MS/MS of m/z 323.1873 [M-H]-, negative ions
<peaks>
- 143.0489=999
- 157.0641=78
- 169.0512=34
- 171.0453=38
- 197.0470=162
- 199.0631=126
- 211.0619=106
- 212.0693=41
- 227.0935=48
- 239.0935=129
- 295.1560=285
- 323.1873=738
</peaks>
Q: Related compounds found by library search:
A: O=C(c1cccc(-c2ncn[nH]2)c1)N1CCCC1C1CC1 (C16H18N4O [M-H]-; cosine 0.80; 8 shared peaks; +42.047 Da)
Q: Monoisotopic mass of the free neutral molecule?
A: 324.1950
Q: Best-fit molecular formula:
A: C19H24N4O
Q: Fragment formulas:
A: 295.1560 C17H19N4O-; 239.0935 C13H11N4O-; 227.0935 C12H11N4O-; 211.0619 C11H7N4O-; 199.0631 C10H7N4O-; 197.0470 C10H5N4O-; 157.0641 C11H9O-; 143.0489 C10H7O-
Q: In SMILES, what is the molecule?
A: O=C(c1cccc(-c2ncn[nH]2)c1)N(CC1CCCCC1)C1CC1
Q: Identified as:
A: N-(cyclohexylmethyl)-N-cyclopropyl-3-(1H-1,2,4-triazol-5-yl)benzamide
Q: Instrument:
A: Bruker timsTOF Pro 2
Q: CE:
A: 40 eV
Q: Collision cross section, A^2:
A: 188.4
